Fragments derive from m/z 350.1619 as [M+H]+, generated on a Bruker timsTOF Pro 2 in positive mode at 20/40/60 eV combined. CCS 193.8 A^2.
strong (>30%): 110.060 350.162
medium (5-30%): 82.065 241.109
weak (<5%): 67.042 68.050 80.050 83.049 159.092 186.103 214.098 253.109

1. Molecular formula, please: C19H19N5O2
2. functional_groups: benzene ring, pyrazole, pyrimidine
3. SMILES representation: CCc1cnc(Cn2cnc3c(cnn3-c3cc(C)cc(C)c3)c2=O)o1
